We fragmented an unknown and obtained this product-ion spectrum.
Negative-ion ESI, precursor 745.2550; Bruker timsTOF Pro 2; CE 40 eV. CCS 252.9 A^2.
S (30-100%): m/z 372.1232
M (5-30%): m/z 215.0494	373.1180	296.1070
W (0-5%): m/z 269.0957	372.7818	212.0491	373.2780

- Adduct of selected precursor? [2M-H]-
- Neutral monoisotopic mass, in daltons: 373.1308
- Which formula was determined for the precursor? C30H45N6O12S2-
- What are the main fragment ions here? 372.1232 C15H22N3O6S-; 296.1070 C13H18N3O3S-; 215.0494 C8H11N2O3S-
- m/z 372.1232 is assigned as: C15H22N3O6S-
- Empirical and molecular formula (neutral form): C15H23N3O6S
- IHD? 6
- Functional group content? carboxylic acid; methoxy; sulfonamide; pyrrolidine; pyrazole
- Annotated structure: COCC1(C(=O)O)CCCN1S(=O)(=O)c1cnn(C2CCOCC2)c1
